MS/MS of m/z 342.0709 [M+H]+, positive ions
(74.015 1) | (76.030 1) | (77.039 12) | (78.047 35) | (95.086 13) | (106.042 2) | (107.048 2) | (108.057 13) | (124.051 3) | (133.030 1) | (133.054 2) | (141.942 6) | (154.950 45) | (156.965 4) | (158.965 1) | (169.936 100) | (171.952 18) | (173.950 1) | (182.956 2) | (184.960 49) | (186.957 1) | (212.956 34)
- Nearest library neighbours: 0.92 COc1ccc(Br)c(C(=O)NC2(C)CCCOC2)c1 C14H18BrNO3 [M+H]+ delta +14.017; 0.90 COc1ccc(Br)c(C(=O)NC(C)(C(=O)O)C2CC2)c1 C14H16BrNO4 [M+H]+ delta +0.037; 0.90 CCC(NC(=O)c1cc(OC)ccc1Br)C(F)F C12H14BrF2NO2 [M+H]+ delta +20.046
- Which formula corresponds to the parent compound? C15H20BrNO3
- Indicative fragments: 77.039 = phenyl
- Structure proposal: COc1ccc(Br)c(C(=O)NCC2CCCCC2O)c1
- MS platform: Bruker timsTOF Pro 2
- Collision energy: 60 eV
- CCS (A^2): 249.9
